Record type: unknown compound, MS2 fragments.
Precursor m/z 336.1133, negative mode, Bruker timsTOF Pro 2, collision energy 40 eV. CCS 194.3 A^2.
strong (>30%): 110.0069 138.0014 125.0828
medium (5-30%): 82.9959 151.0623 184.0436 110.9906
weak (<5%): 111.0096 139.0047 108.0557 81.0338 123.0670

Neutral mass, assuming [M-H]-: 336.1133 + 1.0073 = 337.1206 Da.
Taking C14H19N5O3S from the 61 candidates at 10 ppm (-0.8 ppm error, RDBE 8).
Fragment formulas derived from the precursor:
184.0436 C8H10NO2S-, loss of C6H8N4O
151.0623 C6H7N4O-, loss of C8H11NO2S
138.0014 C6H4NOS-, loss of C8H14N4O2
125.0828 C5H9N4-, loss of C9H9NO3S
110.9906 C5H3OS-, loss of C9H15N5O2
110.0069 C5H4NS-, loss of C9H14N4O3
Explained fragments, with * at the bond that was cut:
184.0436 *Nc1cc(C)c(C(=O)OCC)s1
151.0623 *C(=O)NCCCc1nc[nH]n1
125.0828 *NCCCc1nc[nH]n1
110.0069 *Nc1cc(C)c(*)s1
Assigned: ethyl 3-methyl-5-({[3-(1H-1,2,4-triazol-3-yl)propyl]carbamoyl}amino)thiophene-2-carboxylate / C14H19N5O3S / CCOC(=O)c1sc(NC(=O)NCCCc2nc[nH]n2)cc1C
